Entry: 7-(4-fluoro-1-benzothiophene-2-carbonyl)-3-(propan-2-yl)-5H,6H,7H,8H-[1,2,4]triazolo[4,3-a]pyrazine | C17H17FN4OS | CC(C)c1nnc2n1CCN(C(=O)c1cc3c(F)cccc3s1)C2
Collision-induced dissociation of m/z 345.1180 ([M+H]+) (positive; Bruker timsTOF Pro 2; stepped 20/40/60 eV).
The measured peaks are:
m/z 107.030=152  151.002=299  178.997=940  345.118=999.
